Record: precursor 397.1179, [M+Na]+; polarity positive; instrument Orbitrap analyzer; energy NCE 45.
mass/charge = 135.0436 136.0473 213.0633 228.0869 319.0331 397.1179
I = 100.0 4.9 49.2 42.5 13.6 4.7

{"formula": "C19H22N2O4S", "precursor_ion": "C19H22N2NaO4S+", "smiles": "COc1ccc(NS(=O)(=O)CCc2ccccc2)cc1N1CCCC1=O"}
